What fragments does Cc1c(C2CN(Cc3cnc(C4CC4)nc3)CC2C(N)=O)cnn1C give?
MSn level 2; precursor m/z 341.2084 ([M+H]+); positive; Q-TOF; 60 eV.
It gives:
major, over 30%: 106.0660 [C7H8N+],133.0769 [C8H9N2+],79.0553 | moderate, 5 to 30%: 77.0396,132.0689 [C8H8N2+],135.0924 [C8H11N2+],109.0769 [C6H9N2+],162.1031 [C9H12N3+],131.0610 [C8H7N2+],80.0501 [C5H6N+],121.0767 [C7H9N2+] | minor, up to 5%: 78.0346 [C5H4N+],94.0659 [C6H8N+],91.0550,118.0531 [C7H6N2+],116.0505 [C8H6N+],117.0576 [C8H7N+],108.0812 [C7H10N+],105.0577 [C7H7N+],93.0585 [C6H7N+]
Ion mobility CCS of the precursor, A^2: 189.9
